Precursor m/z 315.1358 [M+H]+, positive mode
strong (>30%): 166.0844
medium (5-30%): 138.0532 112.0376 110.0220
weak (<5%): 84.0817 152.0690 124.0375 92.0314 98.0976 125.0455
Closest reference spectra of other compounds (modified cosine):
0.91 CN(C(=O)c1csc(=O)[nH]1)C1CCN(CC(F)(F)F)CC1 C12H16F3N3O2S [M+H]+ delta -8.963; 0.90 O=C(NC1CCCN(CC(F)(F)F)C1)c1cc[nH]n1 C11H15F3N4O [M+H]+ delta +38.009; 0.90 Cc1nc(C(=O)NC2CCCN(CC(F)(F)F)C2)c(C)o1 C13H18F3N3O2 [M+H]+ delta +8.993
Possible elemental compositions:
C11H20F2N2O6 (-1.3 ppm), C12H21F3N2O2S (+3.0 ppm), C10H24ClN4O3P (+3.4 ppm), C22H18O2 (-6.9 ppm), C16H24Cl2N2 (-10.0 ppm); 45 CHNOPSFCl formulas within 10 ppm
Neutral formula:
C12H21F3N2O2S
Informative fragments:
84.0817 = tetrahydropyridinium (piperidine type)
2D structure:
O=S(=O)(NC1CCCC1)C1CCCN(CC(F)(F)F)C1
Which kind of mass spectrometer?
Bruker timsTOF Pro 2
Collision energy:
40 eV
CCS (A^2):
168.2
